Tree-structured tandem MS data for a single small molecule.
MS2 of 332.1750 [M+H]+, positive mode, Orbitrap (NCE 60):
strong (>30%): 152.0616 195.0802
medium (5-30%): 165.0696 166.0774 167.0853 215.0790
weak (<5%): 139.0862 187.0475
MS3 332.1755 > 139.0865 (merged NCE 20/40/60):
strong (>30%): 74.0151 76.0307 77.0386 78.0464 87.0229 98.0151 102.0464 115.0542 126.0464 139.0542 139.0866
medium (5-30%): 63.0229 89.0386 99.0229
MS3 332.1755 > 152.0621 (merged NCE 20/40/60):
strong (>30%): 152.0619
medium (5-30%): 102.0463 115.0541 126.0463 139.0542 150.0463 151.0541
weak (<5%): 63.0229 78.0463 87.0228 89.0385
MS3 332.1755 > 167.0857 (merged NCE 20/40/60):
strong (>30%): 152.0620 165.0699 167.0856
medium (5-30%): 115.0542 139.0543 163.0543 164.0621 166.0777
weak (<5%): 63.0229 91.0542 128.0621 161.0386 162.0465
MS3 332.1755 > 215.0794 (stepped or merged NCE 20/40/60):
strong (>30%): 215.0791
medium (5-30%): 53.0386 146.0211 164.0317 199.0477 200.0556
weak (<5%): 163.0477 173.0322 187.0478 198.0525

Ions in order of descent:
C21H22N3O+ -(C8H11N3O)-> C13H11+
FORMULA	C21H21N3O
SMILES	Cn1nc2c(c1NC(=O)c1ccc(Cc3ccccc3)cc1)CCC2
